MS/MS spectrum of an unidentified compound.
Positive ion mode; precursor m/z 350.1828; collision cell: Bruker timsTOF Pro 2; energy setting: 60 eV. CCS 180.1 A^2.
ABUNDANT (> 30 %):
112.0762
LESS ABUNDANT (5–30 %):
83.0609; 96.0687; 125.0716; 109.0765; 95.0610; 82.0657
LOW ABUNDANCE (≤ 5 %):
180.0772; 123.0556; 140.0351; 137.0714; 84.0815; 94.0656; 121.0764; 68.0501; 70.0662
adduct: [M+H]+
neutral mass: 349.1750
precursor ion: C16H24N5O4+
fragments: 112.0762 C6H10NO+, 96.0687 C5H8N2+, 83.0609 C4H7N2+
formula: C16H23N5O4
rdbe: 8
groups: amide, methoxy, tertiary amine, morpholine, imidazole
smiles: COCc1cc(C(=O)NCC2OCCN(C)C2c2cncn2C)no1
